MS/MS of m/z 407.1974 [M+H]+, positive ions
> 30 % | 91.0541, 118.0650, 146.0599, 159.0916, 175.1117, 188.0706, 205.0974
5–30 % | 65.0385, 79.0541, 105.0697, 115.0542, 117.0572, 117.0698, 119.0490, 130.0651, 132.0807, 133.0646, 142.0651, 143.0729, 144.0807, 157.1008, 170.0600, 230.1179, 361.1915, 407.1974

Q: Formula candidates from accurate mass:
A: C25H22N6 (-1.2 ppm), C20H33F2O2PS (-1.4 ppm), C24H26N2O4 (+2.1 ppm), C23H31ClO4 (-2.4 ppm), C18H27N6O3P (+4.7 ppm); 54 CHNOPSFCl formulas within 5 ppm
Q: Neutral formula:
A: C24H26N2O4
Q: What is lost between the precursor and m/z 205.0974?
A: C13H14O2
Q: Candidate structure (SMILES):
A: CC1(C)CCc2cc(CC(=O)NC(Cc3c[nH]c4ccccc34)C(=O)O)ccc2O1
Q: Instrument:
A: Orbitrap ID-X, MSn scans merged into one pseudo-MS2
Q: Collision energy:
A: NCE 20/30/40/60 merged
